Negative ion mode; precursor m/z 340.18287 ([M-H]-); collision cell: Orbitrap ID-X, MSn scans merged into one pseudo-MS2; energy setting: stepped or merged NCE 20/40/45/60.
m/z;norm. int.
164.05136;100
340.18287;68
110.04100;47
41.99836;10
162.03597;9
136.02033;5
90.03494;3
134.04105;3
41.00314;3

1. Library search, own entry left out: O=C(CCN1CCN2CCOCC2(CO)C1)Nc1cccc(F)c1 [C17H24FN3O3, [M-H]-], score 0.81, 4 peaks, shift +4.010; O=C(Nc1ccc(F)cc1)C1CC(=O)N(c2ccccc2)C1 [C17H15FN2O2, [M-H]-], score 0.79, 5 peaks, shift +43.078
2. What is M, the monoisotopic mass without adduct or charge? 341.1903
3. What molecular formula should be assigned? C20H24FN3O
4. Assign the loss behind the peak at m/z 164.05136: C11H16N2
5. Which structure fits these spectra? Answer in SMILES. Cc1ccccc1N1CCN(CCC(=O)Nc2ccc(F)cc2)CC1
6. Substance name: N-(4-fluorophenyl)-3-[4-(2-methylphenyl)piperazin-1-yl]propanamide
